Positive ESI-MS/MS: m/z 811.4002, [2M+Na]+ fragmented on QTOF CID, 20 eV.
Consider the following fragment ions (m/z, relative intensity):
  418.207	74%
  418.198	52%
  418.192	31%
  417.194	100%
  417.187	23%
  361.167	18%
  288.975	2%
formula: C24H27FN2O2
